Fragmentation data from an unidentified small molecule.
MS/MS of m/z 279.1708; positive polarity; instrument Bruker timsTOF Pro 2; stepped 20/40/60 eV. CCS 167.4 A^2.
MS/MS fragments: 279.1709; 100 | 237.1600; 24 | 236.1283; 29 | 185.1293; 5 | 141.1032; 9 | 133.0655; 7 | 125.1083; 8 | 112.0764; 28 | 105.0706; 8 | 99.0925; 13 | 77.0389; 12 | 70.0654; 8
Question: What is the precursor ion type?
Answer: [M+H]+
Question: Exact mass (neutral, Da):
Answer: 278.1630
Question: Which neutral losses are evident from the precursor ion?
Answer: C2H2O (ketene) to 237.1600
Question: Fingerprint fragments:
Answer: 77.0389 = phenyl
Question: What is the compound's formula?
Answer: C15H22N2O3
Question: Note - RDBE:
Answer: 6
Question: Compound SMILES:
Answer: CC(=O)N1CCN(CC(O)COc2ccccc2)CC1
